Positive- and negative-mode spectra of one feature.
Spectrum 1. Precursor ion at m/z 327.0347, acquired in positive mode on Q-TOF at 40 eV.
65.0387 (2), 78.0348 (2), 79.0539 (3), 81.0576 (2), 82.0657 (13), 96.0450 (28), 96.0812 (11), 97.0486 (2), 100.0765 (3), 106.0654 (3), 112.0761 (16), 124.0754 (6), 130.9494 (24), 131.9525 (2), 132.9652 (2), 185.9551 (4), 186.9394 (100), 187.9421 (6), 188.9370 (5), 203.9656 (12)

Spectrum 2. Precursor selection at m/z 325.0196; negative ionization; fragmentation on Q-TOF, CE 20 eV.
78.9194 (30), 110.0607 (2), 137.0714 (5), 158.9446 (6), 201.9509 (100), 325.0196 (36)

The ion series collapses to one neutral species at 326.0274 from 327.0347 as [M+H]+; 326.0269 from 325.0196 as [M-H]-.
Assigned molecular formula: C13H15BrN2O3
Fragment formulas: from the [M+H]+ precursor, 186.9394 C6H4BrO2+; 130.9494 C4H4Br+; 112.0761 C6H10NO+; 96.0450 C5H6NO+; 82.0657 C5H8N+
Identify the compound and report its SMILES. c1(Br)oc(C(=O)NCc2c(CC)noc2C)cc1C
